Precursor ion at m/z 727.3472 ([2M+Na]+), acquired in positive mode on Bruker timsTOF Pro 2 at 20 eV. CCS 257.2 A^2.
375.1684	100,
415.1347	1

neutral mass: 352.1787
formula: C21H24N2O3
